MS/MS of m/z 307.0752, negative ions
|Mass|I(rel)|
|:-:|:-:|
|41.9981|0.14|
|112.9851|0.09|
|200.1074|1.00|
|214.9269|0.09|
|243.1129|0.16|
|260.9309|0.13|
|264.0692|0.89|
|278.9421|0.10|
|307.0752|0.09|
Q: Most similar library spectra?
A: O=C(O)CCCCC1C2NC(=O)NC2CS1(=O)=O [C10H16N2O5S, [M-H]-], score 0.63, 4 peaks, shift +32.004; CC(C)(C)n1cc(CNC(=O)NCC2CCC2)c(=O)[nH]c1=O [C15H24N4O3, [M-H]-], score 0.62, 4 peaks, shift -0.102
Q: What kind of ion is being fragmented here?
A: [M-H]-
Q: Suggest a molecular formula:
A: C14H16N2O4S
Q: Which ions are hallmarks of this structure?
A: 41.9981 = cyanate
Q: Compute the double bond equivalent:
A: 8
Q: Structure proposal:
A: CN1C(=O)NC2c3ccccc3OC13CCCS(=O)(=O)C23
Q: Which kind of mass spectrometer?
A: Orbitrap ID-X
Q: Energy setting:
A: NCE 20%
